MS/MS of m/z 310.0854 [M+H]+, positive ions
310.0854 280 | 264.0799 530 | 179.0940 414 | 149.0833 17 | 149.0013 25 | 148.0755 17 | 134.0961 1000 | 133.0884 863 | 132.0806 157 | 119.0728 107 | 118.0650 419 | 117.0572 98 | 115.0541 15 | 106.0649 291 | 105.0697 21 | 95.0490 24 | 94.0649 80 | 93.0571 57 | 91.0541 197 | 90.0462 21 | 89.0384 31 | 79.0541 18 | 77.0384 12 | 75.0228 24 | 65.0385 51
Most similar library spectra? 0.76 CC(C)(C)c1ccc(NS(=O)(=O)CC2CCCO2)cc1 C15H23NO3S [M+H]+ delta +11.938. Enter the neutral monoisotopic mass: 309.0783. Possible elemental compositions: C13H15N3O4S (-0.7 ppm), C11H17FNO6P (+1.2 ppm), C9H18ClF2NO6 (-3.1 ppm); 28 CHNOPSFCl formulas within 5 ppm. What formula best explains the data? C13H15N3O4S. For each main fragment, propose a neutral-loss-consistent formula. 264.0799 C12H14N3O2S+; 134.0961 C9H12N+; 133.0884 C9H11N+. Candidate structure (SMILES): c1cc(C(C)(C)C(=O)O)ccc1NS(=O)(=O)c1cnc[nH]1. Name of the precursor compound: 2-[4-(1H-imidazole-4-sulfonamido)phenyl]-2-methylpropanoic acid. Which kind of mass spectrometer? Orbitrap ID-X, MSn scans merged into one pseudo-MS2. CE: NCE 15/20/30/40/60 merged.
